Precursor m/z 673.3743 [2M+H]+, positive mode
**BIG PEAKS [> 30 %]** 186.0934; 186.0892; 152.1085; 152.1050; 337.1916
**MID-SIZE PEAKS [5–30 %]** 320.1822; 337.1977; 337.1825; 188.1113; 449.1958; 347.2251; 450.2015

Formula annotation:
C21H24N2O2
What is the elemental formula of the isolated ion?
C42H49N4O4+
IHD?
11
Groups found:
amide; alcohol; benzene ring; indole
What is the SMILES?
O=C(CCCc1c[nH]c2ccccc12)NCC(O)Cc1ccccc1
Assigned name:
N-(2-hydroxy-3-phenylpropyl)-4-(1H-indol-3-yl)butanamide
MS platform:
Bruker timsTOF Pro 2
Collision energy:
40 eV
Collision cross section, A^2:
258.2
